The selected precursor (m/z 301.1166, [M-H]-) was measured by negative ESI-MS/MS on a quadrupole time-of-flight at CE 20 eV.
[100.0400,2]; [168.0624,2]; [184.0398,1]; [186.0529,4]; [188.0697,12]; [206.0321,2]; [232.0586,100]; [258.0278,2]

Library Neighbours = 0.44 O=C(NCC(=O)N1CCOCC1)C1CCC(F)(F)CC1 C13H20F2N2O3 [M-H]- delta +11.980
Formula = C14H17F3N2O2
Rdbe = 6
Smiles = Cc1ccc(C(F)(F)F)cc1NCC(=O)N1CCOCC1
